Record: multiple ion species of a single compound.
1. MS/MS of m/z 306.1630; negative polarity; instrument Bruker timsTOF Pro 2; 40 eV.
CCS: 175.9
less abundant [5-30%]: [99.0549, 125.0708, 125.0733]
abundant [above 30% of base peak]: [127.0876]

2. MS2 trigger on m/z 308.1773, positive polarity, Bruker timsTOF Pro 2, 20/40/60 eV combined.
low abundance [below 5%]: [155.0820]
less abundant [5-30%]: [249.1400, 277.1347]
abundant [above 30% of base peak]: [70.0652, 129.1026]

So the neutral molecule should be 307.1703 from 306.1630 as [M-H]-; 307.1700 from 308.1773 as [M+H]+.
Formula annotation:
C16H22FN3O2
Major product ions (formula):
from the [M+H]+ precursor, 277.1347 C15H18FN2O2+; 249.1400 C14H18FN2O+; 155.0820 C7H11N2O2+; 129.1026 C6H13N2O+; 70.0652 C4H8N+
Identify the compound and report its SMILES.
CNC(=O)C1CCCN1C(=O)NCCCc1cccc(F)c1
